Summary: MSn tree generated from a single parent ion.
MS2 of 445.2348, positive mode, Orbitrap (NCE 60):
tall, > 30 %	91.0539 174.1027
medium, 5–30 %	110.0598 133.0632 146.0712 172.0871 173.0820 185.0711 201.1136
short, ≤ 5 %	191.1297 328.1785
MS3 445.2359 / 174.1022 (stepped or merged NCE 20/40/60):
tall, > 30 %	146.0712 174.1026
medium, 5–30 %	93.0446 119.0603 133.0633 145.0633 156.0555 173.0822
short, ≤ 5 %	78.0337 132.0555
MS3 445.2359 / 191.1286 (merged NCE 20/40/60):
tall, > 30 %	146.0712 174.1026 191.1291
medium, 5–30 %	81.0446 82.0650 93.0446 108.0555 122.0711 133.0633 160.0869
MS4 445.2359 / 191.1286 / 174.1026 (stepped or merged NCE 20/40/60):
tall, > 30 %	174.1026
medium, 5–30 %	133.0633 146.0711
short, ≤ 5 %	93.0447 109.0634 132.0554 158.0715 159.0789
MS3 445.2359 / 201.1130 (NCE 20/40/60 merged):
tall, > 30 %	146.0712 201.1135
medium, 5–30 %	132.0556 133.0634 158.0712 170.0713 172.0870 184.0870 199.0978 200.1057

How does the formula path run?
C25H29N6O2+, minus C15H17N3O2 gives C10H12N3+
C25H29N6O2+, minus C14H16N2O2 gives C11H13N4+
Which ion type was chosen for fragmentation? [M+H]+. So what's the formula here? C25H28N6O2. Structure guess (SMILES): Cc1noc(C)c1CC(=O)N1CCCC2(C1)Nc1cccnc1N=C2NCc1ccccc1.
